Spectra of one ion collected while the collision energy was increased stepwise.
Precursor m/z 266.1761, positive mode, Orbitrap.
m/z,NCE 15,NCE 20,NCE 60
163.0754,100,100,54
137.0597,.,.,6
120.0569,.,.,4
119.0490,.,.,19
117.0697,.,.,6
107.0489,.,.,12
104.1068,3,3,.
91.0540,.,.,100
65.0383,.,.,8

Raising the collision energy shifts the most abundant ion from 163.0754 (C10H11O2+) to 91.0540 (C7H7+).
Precursor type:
[M+H]+
Annotated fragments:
163.0754 C10H11O2+; 119.0490 C8H7O+; 107.0489 C7H7O+; 91.0540 C7H7+
Empirical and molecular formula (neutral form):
C15H23NO3
Inferred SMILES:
CC(NCC(O)C(C)C)c1ccc2c(c1)OCCO2
